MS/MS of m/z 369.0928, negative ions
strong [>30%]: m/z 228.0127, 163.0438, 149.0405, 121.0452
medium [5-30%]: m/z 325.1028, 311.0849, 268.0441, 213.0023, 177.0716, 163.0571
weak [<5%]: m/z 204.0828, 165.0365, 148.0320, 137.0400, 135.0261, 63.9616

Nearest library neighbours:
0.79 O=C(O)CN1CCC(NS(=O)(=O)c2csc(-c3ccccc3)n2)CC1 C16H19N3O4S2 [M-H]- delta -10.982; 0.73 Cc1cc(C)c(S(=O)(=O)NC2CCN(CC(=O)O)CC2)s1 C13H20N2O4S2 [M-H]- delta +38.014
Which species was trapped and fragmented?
[M-H]-
Monoisotopic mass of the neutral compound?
370.0999
Which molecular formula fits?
C16H19FN2O5S
Identify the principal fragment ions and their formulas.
325.1028 C15H18FN2O3S-; 311.0849 C14H16FN2O3S-; 213.0023 C9H6FO3S-; 149.0405 C9H6FO-; 121.0452 C8H6F-
Q: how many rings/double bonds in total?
8
Proper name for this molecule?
2-[4-(5-fluoro-3-methyl-1-benzofuran-2-sulfonamido)piperidin-1-yl]acetic acid
In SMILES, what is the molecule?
Cc1c(S(=O)(=O)NC2CCN(CC(=O)O)CC2)oc2ccc(F)cc12
Instrument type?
Bruker timsTOF Pro 2
Collision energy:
40 eV
CCS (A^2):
197.2
